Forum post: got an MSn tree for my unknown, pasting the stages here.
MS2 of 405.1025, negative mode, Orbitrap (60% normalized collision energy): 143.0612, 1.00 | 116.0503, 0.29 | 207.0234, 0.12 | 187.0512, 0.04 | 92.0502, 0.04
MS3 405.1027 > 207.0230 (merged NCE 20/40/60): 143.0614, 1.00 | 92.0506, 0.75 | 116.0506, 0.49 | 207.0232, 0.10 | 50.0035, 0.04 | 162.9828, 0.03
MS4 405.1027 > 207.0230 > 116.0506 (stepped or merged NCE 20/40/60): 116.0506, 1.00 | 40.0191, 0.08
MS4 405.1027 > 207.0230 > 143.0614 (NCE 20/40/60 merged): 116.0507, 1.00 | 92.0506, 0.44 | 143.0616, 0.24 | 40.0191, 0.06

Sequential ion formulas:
C21H17N4O3S- -(C12H10N2O)-> C9H7N2O2S- -(O2S)-> C9H7N2-
Question: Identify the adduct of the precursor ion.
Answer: [M-H]-
Question: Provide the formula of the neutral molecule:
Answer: C21H18N4O3S
Question: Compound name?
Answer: 1-phenyl-N-{4-[(pyridin-4-yl)methoxy]phenyl}-1H-pyrazole-4-sulfonamide
Question: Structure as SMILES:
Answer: O=S(=O)(Nc1ccc(OCc2ccncc2)cc1)c1cnn(-c2ccccc2)c1
